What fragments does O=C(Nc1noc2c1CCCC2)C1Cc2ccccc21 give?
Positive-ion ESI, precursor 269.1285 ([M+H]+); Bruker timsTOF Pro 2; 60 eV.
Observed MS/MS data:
tall, over 30%: [77.039 [C6H5+], 103.055 [C8H7+]]
medium, 5 to 30%: [91.055 [C7H7+], 102.047 [C8H6+], 117.058 [C8H7N+], 118.065 [C8H8N+]]
short, up to 5%: [130.065 [C9H8N+]]
